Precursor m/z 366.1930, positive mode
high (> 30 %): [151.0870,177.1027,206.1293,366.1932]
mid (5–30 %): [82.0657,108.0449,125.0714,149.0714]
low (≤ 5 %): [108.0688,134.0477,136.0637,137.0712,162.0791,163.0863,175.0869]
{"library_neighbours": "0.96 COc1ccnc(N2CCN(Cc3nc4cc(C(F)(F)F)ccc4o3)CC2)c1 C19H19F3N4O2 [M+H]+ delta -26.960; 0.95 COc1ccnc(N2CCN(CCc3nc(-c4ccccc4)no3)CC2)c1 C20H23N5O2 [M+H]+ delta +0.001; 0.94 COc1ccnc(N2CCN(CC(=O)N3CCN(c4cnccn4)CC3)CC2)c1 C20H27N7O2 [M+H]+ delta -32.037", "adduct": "[M+H]+", "neutral_mass": "365.1852", "formula": "C20H23N5O2", "fragments": "206.1293 C11H16N3O+, 177.1027 C10H13N2O+, 151.0870 C8H11N2O+, 125.0714 C6H9N2O+, 108.0449 C6H6NO+", "smiles": "COc1ccnc(N2CCN(Cc3nc4ccccc4c(=O)n3C)CC2)c1", "name": "2-{[4-(4-methoxypyridin-2-yl)piperazin-1-yl]methyl}-3-methyl-3,4-dihydroquinazolin-4-one", "instrument": "Bruker timsTOF Pro 2", "collision_energy": "20/40/60 eV combined", "ccs": "188.8"}
